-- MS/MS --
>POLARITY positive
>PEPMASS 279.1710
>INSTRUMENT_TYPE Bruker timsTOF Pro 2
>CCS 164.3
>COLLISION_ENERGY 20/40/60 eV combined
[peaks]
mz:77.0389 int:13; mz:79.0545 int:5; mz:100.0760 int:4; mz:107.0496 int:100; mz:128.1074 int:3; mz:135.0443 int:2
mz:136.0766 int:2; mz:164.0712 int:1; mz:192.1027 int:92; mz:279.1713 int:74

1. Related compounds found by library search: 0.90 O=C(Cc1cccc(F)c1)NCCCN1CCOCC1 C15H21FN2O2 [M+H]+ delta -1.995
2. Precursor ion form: [M+H]+
3. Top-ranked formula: C15H22N2O3
4. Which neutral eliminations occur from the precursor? C4H9NO (morpholine) to 192.1027
5. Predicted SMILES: O=C(Cc1cccc(O)c1)NCCCN1CCOCC1
